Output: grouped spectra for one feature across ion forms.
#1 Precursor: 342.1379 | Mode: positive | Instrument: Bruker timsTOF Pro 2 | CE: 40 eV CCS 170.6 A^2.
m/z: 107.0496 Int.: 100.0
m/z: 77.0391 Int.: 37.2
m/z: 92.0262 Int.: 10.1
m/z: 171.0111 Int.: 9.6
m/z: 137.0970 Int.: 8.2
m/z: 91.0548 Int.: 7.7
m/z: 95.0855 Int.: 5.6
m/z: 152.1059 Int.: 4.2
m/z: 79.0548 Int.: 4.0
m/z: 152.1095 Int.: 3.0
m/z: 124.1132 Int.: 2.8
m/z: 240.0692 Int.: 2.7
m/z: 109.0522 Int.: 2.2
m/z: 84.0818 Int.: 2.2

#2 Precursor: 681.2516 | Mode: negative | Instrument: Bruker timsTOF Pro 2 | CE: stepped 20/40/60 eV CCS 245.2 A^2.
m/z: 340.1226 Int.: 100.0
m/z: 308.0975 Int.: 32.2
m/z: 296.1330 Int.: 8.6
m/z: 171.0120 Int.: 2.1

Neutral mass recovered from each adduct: 341.1306 from 342.1379 as [M+H]+, 341.1294 from 681.2516 as [2M-H]-.
- Anyone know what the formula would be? C16H23NO5S
- Major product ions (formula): from the [M+H]+ precursor, 171.0111 C7H7O3S+, 137.0970 C9H13O+, 107.0496 C7H7O+, 92.0262 C6H4O+, 77.0391 C6H5+
- Please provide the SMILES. C1CCN(S(=O)(=O)c2cccc(OC)c2)C(CCCC(=O)O)C1
